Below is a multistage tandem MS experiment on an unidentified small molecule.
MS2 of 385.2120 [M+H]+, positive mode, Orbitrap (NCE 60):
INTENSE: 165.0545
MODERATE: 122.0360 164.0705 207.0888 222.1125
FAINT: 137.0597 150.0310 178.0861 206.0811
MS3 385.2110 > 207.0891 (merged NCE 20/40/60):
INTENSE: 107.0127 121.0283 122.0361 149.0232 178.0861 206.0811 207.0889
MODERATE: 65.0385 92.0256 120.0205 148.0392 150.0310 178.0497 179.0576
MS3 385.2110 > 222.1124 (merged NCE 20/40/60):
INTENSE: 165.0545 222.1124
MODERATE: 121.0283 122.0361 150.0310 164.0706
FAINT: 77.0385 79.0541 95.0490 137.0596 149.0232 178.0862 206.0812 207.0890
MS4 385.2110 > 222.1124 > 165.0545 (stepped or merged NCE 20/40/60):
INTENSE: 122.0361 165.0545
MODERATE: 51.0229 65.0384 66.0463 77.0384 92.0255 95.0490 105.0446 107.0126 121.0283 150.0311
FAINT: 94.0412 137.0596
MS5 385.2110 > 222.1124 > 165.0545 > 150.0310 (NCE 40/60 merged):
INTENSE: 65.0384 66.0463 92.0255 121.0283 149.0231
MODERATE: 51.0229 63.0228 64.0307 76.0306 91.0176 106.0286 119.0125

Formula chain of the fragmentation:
C22H29N2O4+ -(C11H16NO)-> C11H13NO3+
C22H29N2O4+ -(C10H13NO)-> C12H16NO3+ -(C3H7N)-> C9H9O3+ -(CH3)-> C8H6O3+
1. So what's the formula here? C22H28N2O4
2. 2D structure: C(CCN1CCOC(c2ccccc2)C1)NC(=O)c1cccc(OC)c1OC
